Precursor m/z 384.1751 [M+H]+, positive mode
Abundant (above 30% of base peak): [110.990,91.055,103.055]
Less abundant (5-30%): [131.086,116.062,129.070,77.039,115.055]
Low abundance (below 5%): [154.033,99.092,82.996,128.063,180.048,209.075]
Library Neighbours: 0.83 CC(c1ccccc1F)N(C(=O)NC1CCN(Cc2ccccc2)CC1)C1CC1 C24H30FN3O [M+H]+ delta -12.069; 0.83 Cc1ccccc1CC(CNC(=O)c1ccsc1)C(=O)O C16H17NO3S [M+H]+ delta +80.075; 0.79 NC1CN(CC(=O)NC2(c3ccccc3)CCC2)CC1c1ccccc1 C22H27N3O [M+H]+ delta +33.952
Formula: C21H25N3O2S
Fragments: 131.086 C10H11+; 129.070 C10H9+; 116.062 C9H8+; 115.055 C9H7+; 110.990 C5H3OS+; 103.055 C8H7+; 91.055 C7H7+; 77.039 C6H5+
Diagnostic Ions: 77.039 = phenyl
Smiles: O=C(CN1CCN(C(=O)c2cccs2)CC1)NC1(c2ccccc2)CCC1
Instrument: Bruker timsTOF Pro 2
Collision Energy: 60 eV
Ccs: 198.3
